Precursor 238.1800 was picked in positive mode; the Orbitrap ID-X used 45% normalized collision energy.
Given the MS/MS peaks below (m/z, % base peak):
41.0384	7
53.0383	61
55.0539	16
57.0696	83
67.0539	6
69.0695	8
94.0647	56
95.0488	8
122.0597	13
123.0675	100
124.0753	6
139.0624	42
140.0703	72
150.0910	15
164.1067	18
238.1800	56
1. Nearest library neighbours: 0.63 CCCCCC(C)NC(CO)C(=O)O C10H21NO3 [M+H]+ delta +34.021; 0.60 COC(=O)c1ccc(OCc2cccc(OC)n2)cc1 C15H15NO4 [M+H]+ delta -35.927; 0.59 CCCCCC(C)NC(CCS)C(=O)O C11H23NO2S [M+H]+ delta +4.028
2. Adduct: [M+H]+
3. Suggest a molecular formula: C14H23NO2
4. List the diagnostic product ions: 57.0696 = butyl cation
5. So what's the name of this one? Piroctone
6. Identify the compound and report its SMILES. Cc1cc(CC(C)CC(C)(C)C)n(O)c(=O)c1
